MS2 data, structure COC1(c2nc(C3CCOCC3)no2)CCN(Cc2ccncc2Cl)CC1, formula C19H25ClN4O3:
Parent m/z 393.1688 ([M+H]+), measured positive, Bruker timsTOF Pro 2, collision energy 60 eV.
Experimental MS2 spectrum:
**Large (over 30%)** 126.011 [C6H5ClN+], 155.037 [C7H8ClN2+]
**Medium (5 to 30%)** 80.049 [C5H6N+], 90.034 [C6H4N+], 98.060, 123.056 [C6H7N2O+]
